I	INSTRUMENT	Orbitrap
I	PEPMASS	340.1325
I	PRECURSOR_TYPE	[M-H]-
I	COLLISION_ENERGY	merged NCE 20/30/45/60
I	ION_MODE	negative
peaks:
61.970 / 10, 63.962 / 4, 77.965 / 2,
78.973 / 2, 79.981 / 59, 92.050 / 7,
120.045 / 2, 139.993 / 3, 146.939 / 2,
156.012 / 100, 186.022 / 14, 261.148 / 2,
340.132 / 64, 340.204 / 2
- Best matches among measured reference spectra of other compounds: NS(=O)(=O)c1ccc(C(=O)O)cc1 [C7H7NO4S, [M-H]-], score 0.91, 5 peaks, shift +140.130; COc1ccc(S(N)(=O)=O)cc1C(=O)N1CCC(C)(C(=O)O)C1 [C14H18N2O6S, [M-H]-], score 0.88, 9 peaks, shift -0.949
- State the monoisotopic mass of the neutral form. 341.1409
- Elemental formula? C15H23N3O4S
- Degree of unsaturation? 6
- Which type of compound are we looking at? Benzene and substituted derivatives / Benzenesulfonamides
- Identified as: Levosulpiride
- Structure, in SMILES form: CCN1CCCC1CNC(=O)c1cc(S(N)(=O)=O)ccc1OC
